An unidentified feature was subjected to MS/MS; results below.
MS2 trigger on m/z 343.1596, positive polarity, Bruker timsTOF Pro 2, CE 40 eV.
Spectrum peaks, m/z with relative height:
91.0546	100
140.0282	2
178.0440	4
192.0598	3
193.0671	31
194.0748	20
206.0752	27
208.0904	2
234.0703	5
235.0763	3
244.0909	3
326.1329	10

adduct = [M+H]+
formula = C18H22N4OS
smiles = NC(=O)CC1CCCN(c2cncc(SCc3ccccc3)n2)C1
